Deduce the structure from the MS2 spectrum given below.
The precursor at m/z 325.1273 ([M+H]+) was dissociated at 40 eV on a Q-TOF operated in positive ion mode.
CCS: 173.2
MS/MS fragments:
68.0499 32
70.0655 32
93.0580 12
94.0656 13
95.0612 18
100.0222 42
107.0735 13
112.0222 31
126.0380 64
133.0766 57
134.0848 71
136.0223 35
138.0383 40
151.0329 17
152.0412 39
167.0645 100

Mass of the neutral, [M+H]+ basis: 325.1273 - 1.0073 = 324.1200 Da
10 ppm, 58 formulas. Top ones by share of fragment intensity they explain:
C13H20N6S2 +2.9 ppm, 100%
C11H22FN4O2PS +4.7 ppm, 100%
C15H18F2N4S -6.2 ppm, 100%
C10H18F2N6O2S +6.2 ppm, 100%
Parsimony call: C13H20N6S2 (+2.9 ppm, RDBE 7) beats C15H18F2N4S, which covers the fragments equally but needs more heteroatom kinds.
So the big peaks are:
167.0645 C8H11N2S+, loss of C5H10N4S
152.0412 C7H8N2S+, loss of C6H13N4S
138.0383 C7H8NS+, loss of C6H13N5S
136.0223 C7H6NS+, loss of C6H15N5S
112.0222 C5H6NS+, loss of C8H15N5S
100.0222 C4H6NS+, loss of C9H15N5S
95.0612 C5H7N2+, loss of C8H14N4S2
70.0655 C4H8N+, loss of C9H13N5S2
68.0499 C4H6N+, loss of C9H15N5S2
The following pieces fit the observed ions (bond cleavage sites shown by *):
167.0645 *Cc1csc(N(C)C2CC2)n1
152.0412 *c1csc(N(C)C2CC2)n1
100.0222 *Cc1csc(*)n1
70.0655 *N(C)C1CC1
The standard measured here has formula C13H20N6S2 and structure s1cc(CSc2nnc(N)n2C(C)C)nc1N(C)C1CC1.
